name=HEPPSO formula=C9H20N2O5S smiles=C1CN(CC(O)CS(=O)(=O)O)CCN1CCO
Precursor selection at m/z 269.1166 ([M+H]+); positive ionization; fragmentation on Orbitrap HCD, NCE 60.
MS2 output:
• 42.0338	45 <C2H4N+>
• 44.0494	46 <C2H6N+>
• 45.0335	14 <C2H5O+>
• 56.0494	53 <C3H6N+>
• 58.0650	21 <C3H8N+>
• 70.0650	100 <C4H8N+>
• 72.0806	11 <C4H10N+>
• 79.0211	13 <C2H7OS+>
• 82.0650	37 <C5H8N+>
• 84.0681	12 <C4H8N2+>
• 84.0807	44 <C5H10N+>
• 88.0756	89 <C4H10NO+>
• 97.0759	98 <C5H9N2+>
• 99.0916	94 <C5H11N2+>
• 100.0756	48 <C5H10NO+>
• 112.0994	22 <C6H12N2+>
• 128.0944	35 <C6H12N2O+>
• 129.1022	14 <C6H13N2O+>
• 171.1495	33 <C9H19N2O+>
• 182.0487	33 <C5H12NO4S+>
